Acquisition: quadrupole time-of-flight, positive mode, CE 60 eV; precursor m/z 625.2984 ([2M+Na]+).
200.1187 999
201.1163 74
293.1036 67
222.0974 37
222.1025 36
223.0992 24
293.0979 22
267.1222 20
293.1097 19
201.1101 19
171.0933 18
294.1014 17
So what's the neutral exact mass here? 301.1539. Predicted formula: C15H19N5O2. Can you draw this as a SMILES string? CNC(=O)NC(=O)CN(C)Cc1nc(C)c2ccccc2n1.
